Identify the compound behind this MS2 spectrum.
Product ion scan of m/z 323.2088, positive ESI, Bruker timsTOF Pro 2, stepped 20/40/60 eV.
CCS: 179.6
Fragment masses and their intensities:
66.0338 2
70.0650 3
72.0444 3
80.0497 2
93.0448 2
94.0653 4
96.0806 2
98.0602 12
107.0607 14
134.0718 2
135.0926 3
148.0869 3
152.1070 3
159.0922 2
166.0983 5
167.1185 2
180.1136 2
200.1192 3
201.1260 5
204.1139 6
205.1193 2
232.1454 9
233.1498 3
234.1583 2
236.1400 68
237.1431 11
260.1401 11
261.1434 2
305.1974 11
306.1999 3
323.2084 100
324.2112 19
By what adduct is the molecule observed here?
[M+H]+
Formula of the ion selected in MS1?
C16H27N4O3+
What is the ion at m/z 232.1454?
C13H18N3O+
Precursor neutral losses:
H2O (water) to 305.1974
MolecularFormula:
C16H26N4O3
Which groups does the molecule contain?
amide, alcohol, methoxy, piperidine, pyrimidine
Which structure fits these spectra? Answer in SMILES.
COCc1nc(C)cc(N2CCCC(O)(CC(=O)N(C)C)C2)n1
